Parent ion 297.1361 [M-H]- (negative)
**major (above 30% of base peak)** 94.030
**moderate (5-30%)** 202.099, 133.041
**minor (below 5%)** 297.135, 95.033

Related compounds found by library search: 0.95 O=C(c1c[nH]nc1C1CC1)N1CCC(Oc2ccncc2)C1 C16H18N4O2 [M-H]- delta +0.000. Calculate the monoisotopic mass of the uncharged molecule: 298.1430. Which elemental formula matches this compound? C16H18N4O2. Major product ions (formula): 202.099 C11H12N3O-, 133.041 C7H5N2O-, 94.030 C5H4NO-. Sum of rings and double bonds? 10. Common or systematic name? N-(4-methylpyridin-3-yl)-3-(pyridin-3-yloxy)pyrrolidine-1-carboxamide. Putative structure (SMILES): Cc1ccncc1NC(=O)N1CCC(Oc2cccnc2)C1. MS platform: Bruker timsTOF Pro 2. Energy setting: stepped 20/40/60 eV. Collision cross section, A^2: 175.7.
